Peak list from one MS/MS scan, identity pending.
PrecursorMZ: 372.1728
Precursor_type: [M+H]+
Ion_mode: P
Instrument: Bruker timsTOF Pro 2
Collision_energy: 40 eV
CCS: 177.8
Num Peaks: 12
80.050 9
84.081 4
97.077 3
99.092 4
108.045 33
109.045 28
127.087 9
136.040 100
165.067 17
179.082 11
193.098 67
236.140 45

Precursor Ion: C20H23FN3O3+
Fragments: 236.140 C12H18N3O2+; 179.082 C9H11N2O2+; 136.040 C7H6NO2+; 109.045 C7H6F+; 108.045 C6H6NO+
Formula: C20H22FN3O3
Rdbe: 11
Smiles: O=C(Cc1cccc(F)c1)N1CCCN(C(=O)c2ncoc2C2CC2)CC1
